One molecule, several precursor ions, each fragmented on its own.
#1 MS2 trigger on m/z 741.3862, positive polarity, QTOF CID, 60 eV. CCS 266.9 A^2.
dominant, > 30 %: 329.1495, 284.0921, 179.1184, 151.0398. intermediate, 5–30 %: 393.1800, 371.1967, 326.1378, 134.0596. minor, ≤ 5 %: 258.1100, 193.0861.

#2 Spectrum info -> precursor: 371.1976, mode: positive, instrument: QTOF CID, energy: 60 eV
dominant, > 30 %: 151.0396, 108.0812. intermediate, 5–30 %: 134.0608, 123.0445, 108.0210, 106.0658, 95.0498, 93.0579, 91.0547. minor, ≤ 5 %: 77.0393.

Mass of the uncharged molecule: 370.1895 from 741.3862 as [2M+H]+, 370.1903 from 371.1976 as [M+H]+.
formula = C21H26N2O4
fragments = from the [M+H]+ precursor, 151.0396 C8H7O3+, 134.0608 C8H8NO+, 108.0812 C7H10N+, 106.0658 C7H8N+, 95.0498 C6H7O+
smiles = CCNC(=O)c1ccc(C)c(NC(=O)c2ccc(OC)cc2OC(C)C)c1
